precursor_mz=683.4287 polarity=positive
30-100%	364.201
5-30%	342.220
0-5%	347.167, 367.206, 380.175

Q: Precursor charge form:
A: [2M+H]+
Q: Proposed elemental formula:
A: C20H27N3O2
Q: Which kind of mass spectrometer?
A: Bruker timsTOF Pro 2
Q: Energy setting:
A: 20 eV
Q: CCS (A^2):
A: 261.1
